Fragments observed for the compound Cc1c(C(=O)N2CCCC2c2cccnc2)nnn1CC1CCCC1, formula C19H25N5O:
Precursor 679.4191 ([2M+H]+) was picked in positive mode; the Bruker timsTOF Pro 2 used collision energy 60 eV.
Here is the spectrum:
<340.214, 100> C19H26N5O+;
<312.208, 31>;
<284.214, 6>;
<243.148, 16>;
<230.130, 25> C13H16N3O+;
<192.114, 28> C10H14N3O+;
<175.087, 14> C10H11N2O+;
<170.097, 4>;
<166.124, 15>;
<164.109, 20>;
<147.092, 12> C9H11N2+;
<138.127, 18>;
<132.081, 25> C9H10N+;
<130.068, 4>;
<124.113, 5>;
<111.056, 4>;
<83.086, 11> C6H11+
